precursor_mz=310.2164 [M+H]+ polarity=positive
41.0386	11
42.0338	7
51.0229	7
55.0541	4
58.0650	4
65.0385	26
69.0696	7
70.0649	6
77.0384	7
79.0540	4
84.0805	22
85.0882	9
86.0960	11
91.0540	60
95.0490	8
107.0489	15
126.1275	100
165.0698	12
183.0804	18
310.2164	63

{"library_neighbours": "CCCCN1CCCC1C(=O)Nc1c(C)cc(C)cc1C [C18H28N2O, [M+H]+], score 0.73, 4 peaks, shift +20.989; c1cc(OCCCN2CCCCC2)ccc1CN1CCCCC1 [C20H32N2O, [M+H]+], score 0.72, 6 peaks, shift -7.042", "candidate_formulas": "C21H27NO (-0.5 ppm), C13H29ClFN5 (-1.4 ppm), C13H31N3O3S (+1.7 ppm), C14H24FN7 (+4.5 ppm); 7 CHNOPSFCl formulas within 5 ppm", "formula": "C21H27NO", "fragments": "126.1275 C8H16N+; 91.0540 C7H7+; 65.0385 C5H5+", "diagnostic_ions": "91.0540 = benzyl/tropylium; 84.0805 = tetrahydropyridinium (piperidine type)", "smiles": "C(C)(COc1ccccc1Cc1ccccc1)N1CCCCC1", "name": "Benproperine", "instrument": "Orbitrap ID-X, MSn scans merged into one pseudo-MS2", "collision_energy": "NCE 20/40/45/60 merged"}
